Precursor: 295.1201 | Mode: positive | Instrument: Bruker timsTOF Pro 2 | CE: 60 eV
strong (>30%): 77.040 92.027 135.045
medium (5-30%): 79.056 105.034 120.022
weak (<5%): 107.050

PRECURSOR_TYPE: [M+H]+. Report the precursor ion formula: C16H15N4O2+. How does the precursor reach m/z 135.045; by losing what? C8H8N4. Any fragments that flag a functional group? 135.045 = methylenedioxybenzyl or methoxybenzoyl; 105.034 = benzoyl; 77.040 = phenyl. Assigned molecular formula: C16H14N4O2. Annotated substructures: amide, methoxy, benzene ring. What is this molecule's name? 2-methoxy-N-[2-(4H-1,2,4-triazol-3-yl)phenyl]benzamide. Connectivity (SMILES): COc1ccccc1C(=O)Nc1ccccc1-c1nnc[nH]1.
